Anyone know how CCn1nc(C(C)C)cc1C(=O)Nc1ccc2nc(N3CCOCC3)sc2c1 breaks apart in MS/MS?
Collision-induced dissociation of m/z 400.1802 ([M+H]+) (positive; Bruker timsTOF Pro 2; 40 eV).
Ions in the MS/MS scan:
97.0766: 8 C5H9N2+
137.0716: 17 C7H9N2O+
139.1238: 6 C8H15N2+
165.1030: 8 C9H13N2O+
218.0391: 24 C10H8N3OS+
235.0784: 2
236.0860: 14 C11H14N3OS+
262.0652: 65
328.1233: 5 C16H18N5OS+
342.1383: 2 C17H20N5OS+
354.1383: 4 C18H20N5OS+
356.1549: 15 C18H22N5OS+
371.1411: 3 C18H21N5O2S+
372.1497: 17 C18H22N5O2S+
400.1809: 100 C20H26N5O2S+
CCS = 213.1
